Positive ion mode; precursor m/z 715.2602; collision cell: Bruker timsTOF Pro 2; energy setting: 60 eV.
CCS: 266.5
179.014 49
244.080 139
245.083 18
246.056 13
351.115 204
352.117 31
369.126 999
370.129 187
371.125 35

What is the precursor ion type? [2M+Na]+. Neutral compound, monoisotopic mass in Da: 346.1351. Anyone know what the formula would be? C18H22N2O3S. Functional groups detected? amide; methoxy; benzene ring; thiophene. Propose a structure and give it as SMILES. CCc1ccc(C(=O)N(CC)CC(=O)Nc2cccc(OC)c2)s1.
